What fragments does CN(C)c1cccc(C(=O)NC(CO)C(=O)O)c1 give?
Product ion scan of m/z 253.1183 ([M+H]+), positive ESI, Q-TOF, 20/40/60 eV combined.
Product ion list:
data <- data.frame(moz = c(253.119, 150.079, 148.076, 134.060, 120.081, 106.066, 79.055, 77.039),
  I = c(85, 24, 100, 80, 23, 81, 22, 24))
Collision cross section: 168.0
